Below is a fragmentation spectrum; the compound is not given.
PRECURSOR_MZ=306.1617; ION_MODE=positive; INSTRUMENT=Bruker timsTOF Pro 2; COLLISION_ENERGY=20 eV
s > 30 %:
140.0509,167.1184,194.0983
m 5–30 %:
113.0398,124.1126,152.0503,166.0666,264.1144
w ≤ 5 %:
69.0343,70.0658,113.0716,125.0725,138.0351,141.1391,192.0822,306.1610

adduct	[M+H]+
formula	C16H20FN3O2
smiles	CCCc1noc(CNc2cc(F)ccc2OCC2CC2)n1
